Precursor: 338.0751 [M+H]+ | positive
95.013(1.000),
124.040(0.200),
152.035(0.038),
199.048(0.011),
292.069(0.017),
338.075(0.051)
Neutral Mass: 337.0674
Formula: C15H10F3N3O3
Precursor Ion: C15H11F3N3O3+
Rdbe: 11
Groups: amide; benzene ring; furan; trifluoromethyl
Smiles: O=C(NCc1nc(-c2cccc(C(F)(F)F)c2)no1)c1ccco1
Instrument: Bruker timsTOF Pro 2
Collision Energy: 20/40/60 eV combined
Ccs: 172.3
